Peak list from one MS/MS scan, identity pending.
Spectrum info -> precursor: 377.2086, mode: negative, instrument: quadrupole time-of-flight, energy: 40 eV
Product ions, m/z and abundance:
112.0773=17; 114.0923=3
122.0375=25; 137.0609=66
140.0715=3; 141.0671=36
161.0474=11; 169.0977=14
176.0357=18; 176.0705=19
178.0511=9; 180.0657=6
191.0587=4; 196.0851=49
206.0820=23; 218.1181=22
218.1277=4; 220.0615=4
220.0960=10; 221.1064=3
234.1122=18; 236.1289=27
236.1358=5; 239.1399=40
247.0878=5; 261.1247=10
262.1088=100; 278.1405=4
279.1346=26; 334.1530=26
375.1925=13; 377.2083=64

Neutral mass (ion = [M-H]-): 377.2086 + 1.0073 = 378.2159 Da.
There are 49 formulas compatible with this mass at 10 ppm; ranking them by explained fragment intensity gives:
C20H30N2O5 +1.1 ppm, 94%
C18H32F2N2O2S +1.6 ppm, 89%
C13H27FN8O4 +5.1 ppm, 85%
Preferred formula C20H30N2O5 -- +1.1 ppm, RDBE 7, strongest fragment support.
Identify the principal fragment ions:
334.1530 C17H22N2O5-, loss of C3H7
262.1088 C14H16NO4-, loss of C6H13NO
239.1399 C12H19N2O3-, loss of C8H10O2
236.1289 C13H18NO3-, loss of C7H11NO2
196.0851 C9H12N2O3-, loss of C11H17O2
141.0671 C6H9N2O2-, loss of C14H20O3
137.0609 C8H9O2-, loss of C12H20N2O3
Substructure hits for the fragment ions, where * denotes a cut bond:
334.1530 *C(NC(=O)c1cc(OC)cc(OC)c1)C(=O)NC1CCCCC1O
262.1088 *C(=O)C(NC(=O)c1cc(OC)cc(OC)c1)C(C)C
239.1399 *C(=O)NC(C(=O)NC1CCCCC1O)C(C)C
236.1289 *C(NC(=O)c1cc(OC)cc(OC)c1)C(C)C
This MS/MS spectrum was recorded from COc1cc(OC)cc(C(=O)NC(C(=O)NC2CCCCC2O)C(C)C)c1, which has the formula C20H30N2O5.
